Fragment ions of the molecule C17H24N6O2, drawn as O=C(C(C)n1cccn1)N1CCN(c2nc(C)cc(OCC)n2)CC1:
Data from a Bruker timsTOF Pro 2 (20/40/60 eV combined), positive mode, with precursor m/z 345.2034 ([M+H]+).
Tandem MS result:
idx m/z intensidade atribuição
1 95.0609 23 C5H7N2+
2 150.0667 5 C7H8N3O+
3 152.0824 13 C7H10N3O+
4 166.0980 3 C8H12N3O+
5 178.0980 10 C9H12N3O+
6 180.1136 6 C9H14N3O+
7 193.1090 6 C9H13N4O+
8 206.1295 2 C11H16N3O+
9 221.1403 7 C11H17N4O+
10 223.1559 3 C11H19N4O+
11 249.1719 4 C13H21N4O+
12 277.1668 3 C14H21N4O2+
13 317.1729 3 C15H21N6O2+
14 345.2044 100 C17H25N6O2+
Ion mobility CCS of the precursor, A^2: 174.5
